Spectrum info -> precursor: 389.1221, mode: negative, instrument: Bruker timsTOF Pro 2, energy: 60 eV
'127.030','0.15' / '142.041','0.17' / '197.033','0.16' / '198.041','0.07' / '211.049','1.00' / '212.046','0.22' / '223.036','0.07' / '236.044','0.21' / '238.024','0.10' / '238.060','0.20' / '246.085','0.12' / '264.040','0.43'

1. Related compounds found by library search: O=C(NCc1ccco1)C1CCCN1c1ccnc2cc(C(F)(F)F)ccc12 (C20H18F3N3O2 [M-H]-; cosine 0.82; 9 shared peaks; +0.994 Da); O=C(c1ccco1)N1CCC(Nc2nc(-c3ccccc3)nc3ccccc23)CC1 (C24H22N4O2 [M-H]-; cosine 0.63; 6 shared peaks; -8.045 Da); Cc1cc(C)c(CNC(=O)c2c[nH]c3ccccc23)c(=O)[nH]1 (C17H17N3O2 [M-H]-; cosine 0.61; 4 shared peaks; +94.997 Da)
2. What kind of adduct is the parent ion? [M-H]-
3. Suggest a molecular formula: C19H17F3N4O2
4. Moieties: amide; benzene ring; pyrrolidine; furan; pyrimidine; trifluoromethyl
5. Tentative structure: O=C(NCc1ccco1)C1CCCN1c1nc(C(F)(F)F)nc2ccccc12
